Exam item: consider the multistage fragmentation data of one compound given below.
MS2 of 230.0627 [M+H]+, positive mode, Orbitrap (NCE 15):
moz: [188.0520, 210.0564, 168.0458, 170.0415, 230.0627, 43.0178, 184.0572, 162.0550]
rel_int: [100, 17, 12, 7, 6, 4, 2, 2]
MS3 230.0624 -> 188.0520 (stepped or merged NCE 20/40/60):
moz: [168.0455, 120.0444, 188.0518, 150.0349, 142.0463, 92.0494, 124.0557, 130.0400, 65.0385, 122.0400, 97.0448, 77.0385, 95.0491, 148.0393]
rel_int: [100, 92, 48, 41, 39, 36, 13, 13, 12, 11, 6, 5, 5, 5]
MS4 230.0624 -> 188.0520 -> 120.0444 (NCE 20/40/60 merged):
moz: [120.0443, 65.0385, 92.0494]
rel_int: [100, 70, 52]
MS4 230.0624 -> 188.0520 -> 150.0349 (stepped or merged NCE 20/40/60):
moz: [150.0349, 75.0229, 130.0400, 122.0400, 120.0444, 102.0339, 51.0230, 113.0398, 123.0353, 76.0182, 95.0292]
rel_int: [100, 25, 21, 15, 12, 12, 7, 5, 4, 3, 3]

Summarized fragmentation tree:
C10H10F2NO3+ -(C2H2O)-> C8H8F2NO2+ -(CH2F2O)-> C7H6NO+
C10H10F2NO3+ -(C2H2O)-> C8H8F2NO2+ -(FH3O)-> C8H5FNO+
{"formula": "C10H9F2NO3", "smiles": "CC(=O)Nc1ccccc1C(F)(F)C(=O)O"}
